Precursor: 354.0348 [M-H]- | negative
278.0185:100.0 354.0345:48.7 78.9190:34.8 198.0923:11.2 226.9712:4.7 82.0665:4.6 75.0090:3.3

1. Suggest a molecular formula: C15H18BrNO4
2. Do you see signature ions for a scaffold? 78.9190 = bromide
3. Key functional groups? carboxylic acid; amide; methoxy; benzene ring; pyrrolidine; aryl bromide
4. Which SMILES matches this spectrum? COCC1(C(=O)O)CCCN1C(=O)c1ccc(C)c(Br)c1
5. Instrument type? Bruker timsTOF Pro 2
6. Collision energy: 20 eV
7. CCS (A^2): 172.8
